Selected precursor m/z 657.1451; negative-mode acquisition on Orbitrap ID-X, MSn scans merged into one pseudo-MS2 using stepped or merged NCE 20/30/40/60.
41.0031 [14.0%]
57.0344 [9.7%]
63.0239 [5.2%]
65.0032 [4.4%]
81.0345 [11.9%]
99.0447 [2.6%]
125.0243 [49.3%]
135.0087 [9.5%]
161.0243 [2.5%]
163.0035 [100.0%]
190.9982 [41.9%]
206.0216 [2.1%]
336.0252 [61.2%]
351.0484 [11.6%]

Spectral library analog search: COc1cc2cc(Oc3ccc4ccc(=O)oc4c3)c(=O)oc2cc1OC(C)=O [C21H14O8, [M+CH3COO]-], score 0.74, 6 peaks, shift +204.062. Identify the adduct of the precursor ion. [M-H]-. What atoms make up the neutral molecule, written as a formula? C31H30O16. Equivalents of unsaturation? 17. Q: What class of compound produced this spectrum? Coumarins and derivatives / Coumarin glycosides. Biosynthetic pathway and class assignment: Shikimates and Phenylpropanoids; Coumarins. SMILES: C(OC(=O)CC(C)(O)CC(=O)O)C1OC(Oc2cc3oc(=O)c(Oc4ccc5ccc(=O)oc5c4)cc3cc2OC)C(O)C(O)C1O. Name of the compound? HY-N8128.
